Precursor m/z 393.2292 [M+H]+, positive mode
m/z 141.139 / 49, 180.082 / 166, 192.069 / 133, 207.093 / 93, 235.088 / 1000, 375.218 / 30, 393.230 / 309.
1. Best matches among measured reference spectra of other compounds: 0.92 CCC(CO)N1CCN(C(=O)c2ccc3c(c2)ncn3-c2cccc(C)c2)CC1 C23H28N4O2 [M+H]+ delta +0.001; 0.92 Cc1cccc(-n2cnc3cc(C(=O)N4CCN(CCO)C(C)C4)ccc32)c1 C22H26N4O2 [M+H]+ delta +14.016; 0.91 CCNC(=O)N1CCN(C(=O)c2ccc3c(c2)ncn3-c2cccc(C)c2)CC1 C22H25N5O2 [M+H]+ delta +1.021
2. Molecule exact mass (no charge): 392.2212
3. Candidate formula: C23H28N4O2
4. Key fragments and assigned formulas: 235.088 C15H11N2O+; 207.093 C14H11N2+; 192.069 C13H8N2+
5. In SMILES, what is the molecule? Cc1cccc(-n2cnc3cc(C(=O)N4CCN(CC(C)(C)O)CC4)ccc32)c1
6. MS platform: Bruker timsTOF Pro 2
7. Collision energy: stepped 20/40/60 eV
8. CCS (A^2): 212.3
